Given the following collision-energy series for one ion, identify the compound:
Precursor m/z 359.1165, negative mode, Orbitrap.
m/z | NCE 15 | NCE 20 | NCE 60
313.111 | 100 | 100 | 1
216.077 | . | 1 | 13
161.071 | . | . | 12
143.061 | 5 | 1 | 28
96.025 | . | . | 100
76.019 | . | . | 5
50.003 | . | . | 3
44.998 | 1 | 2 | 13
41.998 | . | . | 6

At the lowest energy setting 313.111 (C16H14FN4O2-) is the base peak; at the highest, 96.025 (C5H3FN-) is.
Q: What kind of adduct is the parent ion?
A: [M+HCOO]-
Q: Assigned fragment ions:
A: 313.111 C16H14FN4O2-, 216.077 C11H10N3O2-, 143.061 C9H7N2-, 96.025 C5H3FN-
Q: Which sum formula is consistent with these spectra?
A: C16H15FN4O2
Q: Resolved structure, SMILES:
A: O=C(NCc1cncc(N2CCCC2=O)c1)c1cncc(F)c1
